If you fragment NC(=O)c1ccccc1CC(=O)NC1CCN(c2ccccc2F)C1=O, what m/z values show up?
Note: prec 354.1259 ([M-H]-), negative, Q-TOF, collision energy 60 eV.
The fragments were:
(110.041 26) "C6H5FN-"
(116.050 56) "C8H6N-"
(134.060 5) "C8H8NO-"
(141.045 5) "C9H5N2-"
(144.046 44) "C9H6NO-"
(160.040 100) "C9H6NO2-"
(169.039 5) "C10H5N2O-"
(185.070 6) "C11H9N2O-"
Ion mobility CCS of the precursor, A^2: 184.7
